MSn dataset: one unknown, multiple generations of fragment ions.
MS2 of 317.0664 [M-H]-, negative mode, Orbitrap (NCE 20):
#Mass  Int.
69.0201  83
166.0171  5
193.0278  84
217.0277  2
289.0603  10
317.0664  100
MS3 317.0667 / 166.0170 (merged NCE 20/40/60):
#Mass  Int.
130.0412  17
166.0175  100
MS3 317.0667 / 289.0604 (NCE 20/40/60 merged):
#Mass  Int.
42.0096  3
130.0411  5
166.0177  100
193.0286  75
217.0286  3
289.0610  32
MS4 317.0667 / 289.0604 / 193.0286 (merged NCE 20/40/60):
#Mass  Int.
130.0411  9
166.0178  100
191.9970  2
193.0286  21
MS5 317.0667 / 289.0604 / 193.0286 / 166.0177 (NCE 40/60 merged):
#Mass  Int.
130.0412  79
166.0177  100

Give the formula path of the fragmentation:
C12H10ClN8O-, minus N2 gives C12H10ClN6O-, minus C4H4N2O gives C8H6ClN4-, minus CHN gives C7H5ClN3-
Question: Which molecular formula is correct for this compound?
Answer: C12H11ClN8O
Question: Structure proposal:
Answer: O=C(CCn1cnnn1)Nc1cc(Cl)ccc1-n1cncn1
